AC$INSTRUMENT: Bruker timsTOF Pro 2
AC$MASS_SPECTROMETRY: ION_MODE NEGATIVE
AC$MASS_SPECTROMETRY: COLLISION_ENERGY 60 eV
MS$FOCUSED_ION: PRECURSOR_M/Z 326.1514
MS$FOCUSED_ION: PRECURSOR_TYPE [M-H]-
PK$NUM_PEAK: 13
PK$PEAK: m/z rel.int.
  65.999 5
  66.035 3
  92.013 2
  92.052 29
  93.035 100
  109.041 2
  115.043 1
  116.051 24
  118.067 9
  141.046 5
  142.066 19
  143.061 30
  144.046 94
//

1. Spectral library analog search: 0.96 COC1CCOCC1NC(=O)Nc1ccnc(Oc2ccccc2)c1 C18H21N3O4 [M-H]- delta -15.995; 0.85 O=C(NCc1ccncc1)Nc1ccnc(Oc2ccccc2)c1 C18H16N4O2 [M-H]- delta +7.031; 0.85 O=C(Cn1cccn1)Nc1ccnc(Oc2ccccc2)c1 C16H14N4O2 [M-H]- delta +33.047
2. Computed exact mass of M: 327.1583
3. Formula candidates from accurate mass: C10H23ClFN7O2 (+0.3 ppm), C18H21N3O3 (+1.2 ppm), C13H24F3N3OS (-1.7 ppm), C15H25ClF3NO (+3.1 ppm); 38 CHNOPSFCl formulas within 10 ppm
4. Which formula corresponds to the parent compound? C18H21N3O3
5. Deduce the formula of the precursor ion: C18H20N3O3-
6. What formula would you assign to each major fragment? 142.066 C10H8N-, 93.035 C6H5O-, 92.052 C6H6N-, 65.999 C3NO-
7. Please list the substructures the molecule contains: alcohol, urea, benzene ring, pyridine
8. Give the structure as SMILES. C1(NC(=O)Nc2ccnc(Oc3ccccc3)c2)CCC(O)CC1
